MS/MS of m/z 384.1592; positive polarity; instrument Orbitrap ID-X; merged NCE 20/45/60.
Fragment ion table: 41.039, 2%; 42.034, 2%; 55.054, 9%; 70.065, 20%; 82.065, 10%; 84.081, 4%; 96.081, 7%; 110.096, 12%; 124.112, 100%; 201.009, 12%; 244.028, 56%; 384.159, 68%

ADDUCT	[M+H]+
CANDIDATE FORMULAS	C17H25N3O5S (+1.1 ppm), C19H22N5O2P (+2.1 ppm), C18H27ClN3O2P (-2.7 ppm), C12H25F4N3O4S (+4.5 ppm); 45 CHNOPSFCl formulas within 5 ppm
FORMULA	C17H25N3O5S
FRAGMENTS	244.028 C9H10NO5S+; 201.009 C7H7NO4S+; 124.112 C8H14N+; 110.096 C7H12N+; 70.065 C4H8N+
SMILES	N(CC1CCCN1CC=C)C(=O)c1cc(S(N)(=O)=O)cc(OC)c1OC
NAME	Veralipride
